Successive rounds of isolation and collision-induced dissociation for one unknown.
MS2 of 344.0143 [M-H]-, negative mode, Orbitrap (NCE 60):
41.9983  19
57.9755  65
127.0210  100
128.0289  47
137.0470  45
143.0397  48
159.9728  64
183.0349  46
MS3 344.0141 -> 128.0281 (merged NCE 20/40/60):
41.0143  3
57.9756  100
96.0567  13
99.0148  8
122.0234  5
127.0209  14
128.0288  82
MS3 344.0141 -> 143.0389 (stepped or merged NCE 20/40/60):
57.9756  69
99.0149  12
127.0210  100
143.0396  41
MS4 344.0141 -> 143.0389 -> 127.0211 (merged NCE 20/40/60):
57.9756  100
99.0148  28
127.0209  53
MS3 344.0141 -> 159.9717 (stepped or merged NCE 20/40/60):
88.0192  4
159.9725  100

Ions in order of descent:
C12H12Cl2N5OS- -(C8H6Cl2N2O)-> C4H6N3S-
C12H12Cl2N5OS- -(C8H5Cl2NO)-> C4H7N4S- -(H2N)-> C4H5N3S-
C12H12Cl2N5OS- -(C6H8N4OS)-> C6H4Cl2N-
Question: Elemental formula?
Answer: C12H13Cl2N5OS
Question: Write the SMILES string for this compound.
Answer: O=C(CSc1nnc(CC)n1N)Nc1cc(Cl)cc(Cl)c1
